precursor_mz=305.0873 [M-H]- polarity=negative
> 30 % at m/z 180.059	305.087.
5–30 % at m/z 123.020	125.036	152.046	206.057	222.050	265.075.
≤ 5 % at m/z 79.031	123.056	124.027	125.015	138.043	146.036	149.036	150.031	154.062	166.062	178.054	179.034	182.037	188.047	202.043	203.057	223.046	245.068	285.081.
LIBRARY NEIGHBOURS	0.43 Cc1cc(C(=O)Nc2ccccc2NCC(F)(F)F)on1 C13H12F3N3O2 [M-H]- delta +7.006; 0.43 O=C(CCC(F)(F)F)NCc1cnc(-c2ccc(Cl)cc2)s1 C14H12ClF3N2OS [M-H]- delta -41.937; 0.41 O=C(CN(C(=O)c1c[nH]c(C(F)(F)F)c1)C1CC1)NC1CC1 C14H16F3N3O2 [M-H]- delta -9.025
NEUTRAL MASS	306.0940
FORMULA	C11H13F3N4O3
FRAGMENTS	265.075 C11H10FN4O3-, 152.046 C6H6N3O2-, 125.036 C5H5N2O2-
RDBE	6
GROUPS	lactam; piperazine; pyrimidine; trifluoromethyl
NAME	3-methyl-6-[3-oxo-4-(2,2,2-trifluoroethyl)piperazin-1-yl]-1,2,3,4-tetrahydropyrimidine-2,4-dione
SMILES	Cn1c(=O)cc(N2CCN(CC(F)(F)F)C(=O)C2)[nH]c1=O
INSTRUMENT	Bruker timsTOF Pro 2
COLLISION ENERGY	20/40/60 eV combined
CCS	165.6
